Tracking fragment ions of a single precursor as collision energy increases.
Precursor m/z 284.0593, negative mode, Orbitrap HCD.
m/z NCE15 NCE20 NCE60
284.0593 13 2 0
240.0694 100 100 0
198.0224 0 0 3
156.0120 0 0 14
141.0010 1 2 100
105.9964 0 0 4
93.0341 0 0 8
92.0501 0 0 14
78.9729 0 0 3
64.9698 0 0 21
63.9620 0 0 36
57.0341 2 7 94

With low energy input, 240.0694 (C11H14NO3S-) is the prominent product ion; with high energy input, 141.0010 (C6H5O2S-) is.
Q: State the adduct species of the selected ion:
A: [M-H]-
Q: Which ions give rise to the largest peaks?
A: 240.0694 C11H14NO3S-; 156.0120 C6H6NO2S-; 141.0010 C6H5O2S-; 92.0501 C6H6N-; 64.9698 HO2S-; 63.9620 O2S-; 57.0341 C3H5O-
Q: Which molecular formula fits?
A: C12H15NO5S
Q: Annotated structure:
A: O=C(O)CC1COCCN1S(=O)(=O)c1ccccc1
